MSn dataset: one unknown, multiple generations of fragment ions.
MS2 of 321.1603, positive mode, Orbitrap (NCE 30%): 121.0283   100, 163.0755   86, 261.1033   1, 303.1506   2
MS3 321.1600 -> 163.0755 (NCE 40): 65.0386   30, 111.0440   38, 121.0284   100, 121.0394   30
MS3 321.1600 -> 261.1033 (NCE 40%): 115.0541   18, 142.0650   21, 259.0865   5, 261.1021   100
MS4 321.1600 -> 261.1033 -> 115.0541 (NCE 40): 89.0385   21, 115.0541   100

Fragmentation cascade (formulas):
C20H21N2O2+ -(C10H10N2)-> C10H11O2+
C20H21N2O2+ -(C3H8O)-> C17H13N2O+ -(C8H6N2O)-> C9H7+
Question: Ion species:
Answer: [M+H]+
Question: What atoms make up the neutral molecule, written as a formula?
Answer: C20H20N2O2
Question: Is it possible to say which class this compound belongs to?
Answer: Organoheterocyclic compounds > Quinolines and derivatives
Question: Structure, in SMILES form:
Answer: Cc1ccc2cccc(NC(=O)c3ccc(OC(C)C)cc3)c2n1
